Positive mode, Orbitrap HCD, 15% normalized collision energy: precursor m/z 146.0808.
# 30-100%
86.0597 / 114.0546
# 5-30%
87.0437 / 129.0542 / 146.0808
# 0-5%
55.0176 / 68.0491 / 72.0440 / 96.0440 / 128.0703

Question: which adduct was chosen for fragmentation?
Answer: [M+H]+
Question: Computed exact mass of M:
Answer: 145.0739
Question: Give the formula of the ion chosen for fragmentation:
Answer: C6H12NO3+
Question: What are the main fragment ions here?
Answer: 129.0542 C6H9O3+, 114.0546 C5H8NO2+, 87.0437 C4H7O2+, 86.0597 C4H8NO+
Question: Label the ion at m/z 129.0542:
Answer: C6H9O3+
Question: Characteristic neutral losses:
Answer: H3N (ammonia) to 129.0542, CH4O (methanol) to 114.0546
Question: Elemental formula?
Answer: C6H11NO3
Question: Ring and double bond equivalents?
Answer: 2
Question: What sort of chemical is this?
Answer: Carboxylic acids and derivatives / Amino acids, peptides, and analogues
Question: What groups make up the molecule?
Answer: ester; ketone; methoxy; primary amine
Question: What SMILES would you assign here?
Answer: COC(=O)CCC(=O)CN
Question: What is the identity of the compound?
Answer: Methyl aminolevulinate
